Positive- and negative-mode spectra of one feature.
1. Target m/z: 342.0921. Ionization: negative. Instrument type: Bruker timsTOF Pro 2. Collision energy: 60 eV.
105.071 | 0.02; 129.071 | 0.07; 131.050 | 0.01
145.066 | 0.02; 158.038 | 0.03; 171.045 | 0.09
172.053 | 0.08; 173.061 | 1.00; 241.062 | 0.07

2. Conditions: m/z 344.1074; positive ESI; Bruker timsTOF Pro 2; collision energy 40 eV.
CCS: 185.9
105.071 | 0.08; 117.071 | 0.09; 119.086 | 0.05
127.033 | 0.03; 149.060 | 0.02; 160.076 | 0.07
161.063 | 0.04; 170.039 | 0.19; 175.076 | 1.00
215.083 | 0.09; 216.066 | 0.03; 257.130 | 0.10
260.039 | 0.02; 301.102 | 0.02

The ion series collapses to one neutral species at 343.0994 from 342.0921 as [M-H]-; 343.1001 from 344.1074 as [M+H]+.
Q: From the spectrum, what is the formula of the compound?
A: C17H17N3O3S
Q: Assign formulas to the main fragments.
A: from the [M-H]- precursor, 173.061 C11H9O2-, 171.045 C11H7O2-, 158.038 C5H8N3OS-, 129.071 C10H9-
Q: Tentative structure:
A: CCCc1nnc(NC(=O)c2cc(=O)c3cc(C)c(C)cc3o2)s1
